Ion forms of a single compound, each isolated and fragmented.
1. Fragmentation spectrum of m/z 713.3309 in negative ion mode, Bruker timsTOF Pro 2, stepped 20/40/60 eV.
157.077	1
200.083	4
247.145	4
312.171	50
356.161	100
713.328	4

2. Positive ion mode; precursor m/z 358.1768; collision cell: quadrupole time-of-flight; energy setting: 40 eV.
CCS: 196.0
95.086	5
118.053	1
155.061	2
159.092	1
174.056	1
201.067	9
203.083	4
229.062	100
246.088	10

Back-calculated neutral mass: 357.1691 from 713.3309 as [2M-H]-; 357.1695 from 358.1768 as [M+H]+.
formula: C19H23N3O4
fragments: from the [2M-H]- precursor, 356.161 C19H22N3O4-; 312.171 C18H22N3O2-; 200.083 C11H10N3O-
smiles: Cc1c(C(=O)O)cnn1-c1ccc(C(=O)NCC2CCCCC2O)cc1
